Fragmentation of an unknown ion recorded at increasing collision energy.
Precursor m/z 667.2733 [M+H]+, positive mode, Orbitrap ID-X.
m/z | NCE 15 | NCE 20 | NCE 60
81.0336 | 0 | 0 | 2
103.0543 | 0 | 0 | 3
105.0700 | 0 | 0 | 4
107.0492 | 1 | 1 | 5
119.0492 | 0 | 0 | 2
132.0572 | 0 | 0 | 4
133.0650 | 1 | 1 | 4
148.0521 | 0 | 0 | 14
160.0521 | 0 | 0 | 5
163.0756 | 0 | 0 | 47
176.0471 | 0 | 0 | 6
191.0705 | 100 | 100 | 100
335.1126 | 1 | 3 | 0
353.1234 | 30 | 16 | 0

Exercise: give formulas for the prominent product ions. 353.1234 C17H21O8+, 191.0705 C11H11O3+, 163.0756 C10H11O2+, 148.0521 C9H8O2+
So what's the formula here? C36H42O12
Give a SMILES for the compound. COc1ccc(C=CC(=O)OCC2OC(OC(CCc3ccc(O)cc3)CC(=O)CCc3ccc(O)cc3)C(O)C(O)C2O)cc1OC
